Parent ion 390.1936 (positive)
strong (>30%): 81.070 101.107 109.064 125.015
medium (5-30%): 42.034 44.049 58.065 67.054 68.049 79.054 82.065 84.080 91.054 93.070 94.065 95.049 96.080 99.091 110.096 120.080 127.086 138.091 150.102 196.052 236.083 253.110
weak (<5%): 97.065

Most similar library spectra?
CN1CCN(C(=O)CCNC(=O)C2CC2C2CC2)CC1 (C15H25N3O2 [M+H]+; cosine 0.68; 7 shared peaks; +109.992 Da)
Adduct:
[M+H]+
Candidate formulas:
C10H26F2N9O3P (-0.3 ppm), C21H28ClN3O2 (-1.8 ppm), C14H33ClN3O5P (+4.3 ppm); 38 CHNOPSFCl formulas within 5 ppm
Molecular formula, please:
C21H28ClN3O2
Any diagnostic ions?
125.015 = chlorobenzyl; 84.080 = tetrahydropyridinium (piperidine type)
What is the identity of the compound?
1-(4-{6-azaspiro[2.5]octane-1-carbonyl}-2-methylpiperazin-1-yl)-2-(3-chlorophenyl)ethan-1-one
Report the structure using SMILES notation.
CC1CN(C(=O)C2CC23CCNCC3)CCN1C(=O)Cc1cccc(Cl)c1
Instrument:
Orbitrap ID-X
CE:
NCE 60
